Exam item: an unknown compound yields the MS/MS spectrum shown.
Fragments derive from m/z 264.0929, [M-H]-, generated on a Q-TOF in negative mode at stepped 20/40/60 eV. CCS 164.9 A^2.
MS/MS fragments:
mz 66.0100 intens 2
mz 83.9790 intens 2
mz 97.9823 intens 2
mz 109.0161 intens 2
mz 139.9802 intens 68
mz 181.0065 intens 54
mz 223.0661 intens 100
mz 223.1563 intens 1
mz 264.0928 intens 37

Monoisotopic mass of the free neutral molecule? 265.0997
Which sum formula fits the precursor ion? C11H14N5OS-
Interpreted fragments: 223.0661 C9H11N4OS-, 181.0065 C5H3N5OS-
Composition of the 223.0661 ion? C9H11N4OS-
What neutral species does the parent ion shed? C2H3N (acetonitrile) to 223.0661
Deduce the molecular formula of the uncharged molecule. C11H15N5OS
How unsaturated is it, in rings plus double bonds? 7
Anyone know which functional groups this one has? phenol; thioether
Compound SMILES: n1c(O)c(C)nn2c(SCC3CCCC3)nnc12
Which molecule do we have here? 3-[(cyclopentylmethyl)sulfanyl]-6-methyl-[1,2,4]triazolo[4,3-b][1,2,4]triazin-7-ol
